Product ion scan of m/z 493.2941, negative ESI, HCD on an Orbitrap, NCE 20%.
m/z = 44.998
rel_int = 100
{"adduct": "[M+HCOO]-", "neutral_mass": "448.2951", "formula": "C26H36N6O", "smiles": "O=C(NC1CCN(Cc2ccccc2)CC1)C1CCN(c2cncnc2N2CCCC2)CC1", "name": "N-(1-BENZYLPIPERIDIN-4-YL)-1-[4-(PYRROLIDIN-1-YL)PYRIMIDIN-5-YL]PIPERIDINE-4-CARBOXAMIDE"}
